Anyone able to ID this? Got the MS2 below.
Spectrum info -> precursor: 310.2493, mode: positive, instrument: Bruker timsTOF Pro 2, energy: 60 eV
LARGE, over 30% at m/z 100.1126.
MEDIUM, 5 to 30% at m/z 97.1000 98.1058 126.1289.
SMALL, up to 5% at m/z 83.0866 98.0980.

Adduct [M+H]+ -> M = 310.2493 - 1.0073 = 309.2420 Da
Formula: C17H31N3O2, +1.3 ppm, RDBE 4 (one of 7 candidates at 10 ppm).
Annotated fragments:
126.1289 C8H16N+, loss of C9H16N2O2
100.1126 C6H14N+, loss of C11H18N2O2
98.0980 C6H12N+, loss of C11H20N2O2
97.1000 C7H13+, loss of C10H19N3O2
83.0866 C6H11+, loss of C11H21N3O2
Substructure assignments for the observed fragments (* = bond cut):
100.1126 *N1CCCCC1C
98.0980 *N1CCCCC1C
97.1000 *C1CCCCCC1
Formula C17H31N3O2 - structure CC(NC(=O)NC1CCCCCC1)C(=O)N1CCCCC1C.
A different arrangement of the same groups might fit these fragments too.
